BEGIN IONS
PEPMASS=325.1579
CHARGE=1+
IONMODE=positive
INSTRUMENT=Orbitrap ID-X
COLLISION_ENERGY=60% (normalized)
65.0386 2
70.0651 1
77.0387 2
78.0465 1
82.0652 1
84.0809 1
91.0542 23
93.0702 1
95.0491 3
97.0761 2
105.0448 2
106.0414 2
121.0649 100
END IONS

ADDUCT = [M+H]+
NEUTRAL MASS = 324.1508
PRECURSOR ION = C16H25N2O3S+
FRAGMENTS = 121.0649 C8H9O+; 95.0491 C6H7O+; 91.0542 C7H7+
DIAGNOSTIC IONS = 91.0542 = benzyl/tropylium; 77.0387 = phenyl
FORMULA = C16H24N2O3S
RDBE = 6
GROUPS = methoxy; tertiary amine; sulfonamide; benzene ring; piperidine
SMILES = C1CCC(NS(=O)(=O)C2CC2)CN1Cc1cccc(OC)c1
